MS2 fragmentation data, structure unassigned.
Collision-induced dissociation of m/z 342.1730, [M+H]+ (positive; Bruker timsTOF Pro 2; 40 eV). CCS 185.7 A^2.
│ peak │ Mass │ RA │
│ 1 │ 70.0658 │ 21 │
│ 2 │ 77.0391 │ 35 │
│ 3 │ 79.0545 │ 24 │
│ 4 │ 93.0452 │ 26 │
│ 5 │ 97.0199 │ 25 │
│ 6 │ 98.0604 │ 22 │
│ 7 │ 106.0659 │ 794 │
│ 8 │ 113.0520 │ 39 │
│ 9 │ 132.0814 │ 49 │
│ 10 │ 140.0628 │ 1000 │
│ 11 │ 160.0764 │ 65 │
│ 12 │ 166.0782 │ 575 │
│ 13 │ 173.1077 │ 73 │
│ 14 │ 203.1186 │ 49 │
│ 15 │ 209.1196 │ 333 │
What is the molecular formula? C18H20FN5O. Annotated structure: O=C1C(N2CCN(c3cc(F)ncn3)CC2)CCN1c1ccccc1.
